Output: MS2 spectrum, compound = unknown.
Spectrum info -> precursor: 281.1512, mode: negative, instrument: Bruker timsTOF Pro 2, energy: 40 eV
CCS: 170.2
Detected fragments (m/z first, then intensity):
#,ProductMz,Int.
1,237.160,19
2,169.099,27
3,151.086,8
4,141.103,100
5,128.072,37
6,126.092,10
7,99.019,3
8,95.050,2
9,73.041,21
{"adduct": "[M-H]-", "neutral_mass": "282.1580", "precursor_ion": "C14H21N2O4-", "fragments": "169.099 C8H13N2O2-, 141.103 C7H13N2O-, 128.072 C6H10NO2-", "formula": "C14H22N2O4", "rdbe": "5", "groups": "carboxylic acid; amide; lactam; pyrrolidine", "smiles": "O=C(O)CC1CCCN1C(=O)CN1CCCCCC1=O", "name": "2-{1-[2-(2-oxoazepan-1-yl)acetyl]pyrrolidin-2-yl}acetic acid"}
